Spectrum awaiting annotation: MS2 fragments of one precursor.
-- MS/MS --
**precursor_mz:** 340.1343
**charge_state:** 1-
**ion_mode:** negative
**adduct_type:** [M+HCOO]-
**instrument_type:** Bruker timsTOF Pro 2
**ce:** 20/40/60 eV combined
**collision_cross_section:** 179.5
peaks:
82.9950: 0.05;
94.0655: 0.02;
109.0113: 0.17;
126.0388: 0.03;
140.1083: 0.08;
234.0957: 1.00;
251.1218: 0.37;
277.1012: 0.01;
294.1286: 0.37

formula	C14H21N3O2S
smiles	NC(=O)NC(CC(=O)NCC1CCCC1)c1cccs1
name	3-(carbamoylamino)-N-(cyclopentylmethyl)-3-(thiophen-2-yl)propanamide
